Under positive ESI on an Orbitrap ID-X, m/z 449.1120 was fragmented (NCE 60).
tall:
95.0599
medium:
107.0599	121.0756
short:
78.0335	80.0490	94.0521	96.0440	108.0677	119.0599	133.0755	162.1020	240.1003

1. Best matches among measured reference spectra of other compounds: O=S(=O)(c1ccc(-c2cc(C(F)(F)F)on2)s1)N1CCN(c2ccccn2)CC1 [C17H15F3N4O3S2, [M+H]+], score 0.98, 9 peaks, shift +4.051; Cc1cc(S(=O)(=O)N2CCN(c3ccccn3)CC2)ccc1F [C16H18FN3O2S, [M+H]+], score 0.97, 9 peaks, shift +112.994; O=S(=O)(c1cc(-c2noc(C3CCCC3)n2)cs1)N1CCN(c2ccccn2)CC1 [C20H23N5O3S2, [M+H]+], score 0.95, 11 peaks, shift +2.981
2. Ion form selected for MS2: [M+H]+
3. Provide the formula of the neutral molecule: C20H24N4O2S3
4. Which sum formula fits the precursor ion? C20H25N4O2S3+
5. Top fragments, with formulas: 133.0755 C8H9N2+, 121.0756 C7H9N2+, 119.0599 C7H7N2+, 108.0677 C6H8N2+, 107.0599 C6H7N2+, 95.0599 C5H7N2+, 94.0521 C5H6N2+
6. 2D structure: c1(N2CCN(S(=O)(=O)c3cc(-c4nc(C(C)(C)C)cs4)cs3)CC2)ccccn1
7. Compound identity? 1-{[4-(4-TERT-BUTYL-1,3-THIAZOL-2-YL)THIOPHEN-2-YL]SULFONYL}-4-(PYRIDIN-2-YL)PIPERAZINE
